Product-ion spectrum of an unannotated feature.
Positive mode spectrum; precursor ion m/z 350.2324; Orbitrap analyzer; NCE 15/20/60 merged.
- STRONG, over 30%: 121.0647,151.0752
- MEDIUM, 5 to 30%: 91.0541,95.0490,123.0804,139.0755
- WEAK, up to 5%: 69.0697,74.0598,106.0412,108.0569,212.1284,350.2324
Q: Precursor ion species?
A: [M+H]+
Q: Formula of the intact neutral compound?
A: C20H31NO4
Q: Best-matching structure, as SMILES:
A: COc1ccc(OC)c(CN(CCO)C(=O)CC2CCCCCC2)c1
